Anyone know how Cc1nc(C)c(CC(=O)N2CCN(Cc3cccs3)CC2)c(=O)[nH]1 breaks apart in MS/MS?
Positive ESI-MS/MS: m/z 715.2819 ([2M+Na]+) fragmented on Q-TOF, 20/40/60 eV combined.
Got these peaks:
369.136[1.00](C17H22N4NaO2S+)  251.095[0.10]  251.089[0.08]  209.128[0.04]
